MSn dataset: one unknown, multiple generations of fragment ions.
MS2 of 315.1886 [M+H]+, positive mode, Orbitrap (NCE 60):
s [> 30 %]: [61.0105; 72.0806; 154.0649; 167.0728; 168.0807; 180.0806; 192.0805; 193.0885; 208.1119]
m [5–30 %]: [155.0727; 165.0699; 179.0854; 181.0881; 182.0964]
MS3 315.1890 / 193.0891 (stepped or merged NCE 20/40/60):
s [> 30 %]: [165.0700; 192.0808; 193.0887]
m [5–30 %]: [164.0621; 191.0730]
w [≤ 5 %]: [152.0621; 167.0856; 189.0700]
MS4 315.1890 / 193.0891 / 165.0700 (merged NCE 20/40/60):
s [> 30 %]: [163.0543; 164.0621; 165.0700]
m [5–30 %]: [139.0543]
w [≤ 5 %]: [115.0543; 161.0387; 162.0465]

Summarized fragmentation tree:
C19H27N2S+, minus C5H16NS gives C14H11N+, minus CH2N gives C13H9+
{"formula": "C19H26N2S", "smiles": "CCCN1CC(CSC)CC2c3cccc4[nH]cc(c34)CC21", "name": "pergolide"}
